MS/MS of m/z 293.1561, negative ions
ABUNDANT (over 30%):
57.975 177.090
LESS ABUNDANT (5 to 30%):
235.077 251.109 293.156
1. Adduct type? [M-H]-
2. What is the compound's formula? C13H22N6S
3. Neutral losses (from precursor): C3H6 (propene) to 251.109
4. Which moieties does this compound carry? primary amine; thioether; pyrazole; pyrimidine
5. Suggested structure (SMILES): CCCNc1nc(SCCC)nc2c1cnn2CCN
6. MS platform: Orbitrap ID-X
7. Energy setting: NCE 45%
